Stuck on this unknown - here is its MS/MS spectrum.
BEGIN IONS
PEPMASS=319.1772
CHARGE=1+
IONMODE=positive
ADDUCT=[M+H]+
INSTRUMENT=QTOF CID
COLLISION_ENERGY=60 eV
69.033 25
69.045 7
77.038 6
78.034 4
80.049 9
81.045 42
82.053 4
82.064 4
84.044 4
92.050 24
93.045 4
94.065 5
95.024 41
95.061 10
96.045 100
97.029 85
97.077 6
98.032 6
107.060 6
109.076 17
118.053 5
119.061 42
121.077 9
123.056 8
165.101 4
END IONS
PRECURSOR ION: C16H23N4O3+
FORMULA: C16H22N4O3
GROUPS: amide; pyrazole
SMILES: CCn1nccc1C1OCCC1C(=O)N(C)Cc1cc(C)on1
NAME: (2R,3R)-2-(1-ethyl-1H-pyrazol-5-yl)-N-methyl-N-[(5-methyl-1,2-oxazol-3-yl)methyl]oxolane-3-carboxamide
